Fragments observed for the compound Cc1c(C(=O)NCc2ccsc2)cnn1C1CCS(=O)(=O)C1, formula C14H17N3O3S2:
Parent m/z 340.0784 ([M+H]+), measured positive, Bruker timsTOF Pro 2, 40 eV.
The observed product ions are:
97.011:100[C5H5S+] 99.006:3 109.040:27[C5H5N2O+] 119.017:32[C4H7O2S+] 121.012:2 122.071:5[C6H8N3+] 134.073:3[C7H8N3+] 135.080:4 136.087:11[C7H10N3+] 177.114:9 222.071:3[C10H12N3OS+] 227.049:21[C9H11N2O3S+]
Collision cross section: 185.4
